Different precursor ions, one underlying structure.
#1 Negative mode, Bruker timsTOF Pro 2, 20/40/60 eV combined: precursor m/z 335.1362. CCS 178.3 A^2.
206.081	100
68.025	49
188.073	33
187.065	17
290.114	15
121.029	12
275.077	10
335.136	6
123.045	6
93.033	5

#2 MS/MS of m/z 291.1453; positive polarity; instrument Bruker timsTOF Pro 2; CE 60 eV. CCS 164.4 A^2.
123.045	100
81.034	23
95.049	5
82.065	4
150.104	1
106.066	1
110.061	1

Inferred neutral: 290.1380 from 335.1362 as [M+HCOO]-; 290.1380 from 291.1453 as [M+H]+
Which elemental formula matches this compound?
C14H18N4O3
Annotated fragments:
from the [M+H]+ precursor, 123.045 C7H7O2+; 95.049 C6H7O+; 82.065 C5H8N+; 81.034 C5H5O+
Deduced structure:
Cc1cc(C(=O)N2CCC(O)(Cn3ccnn3)C2)c(C)o1
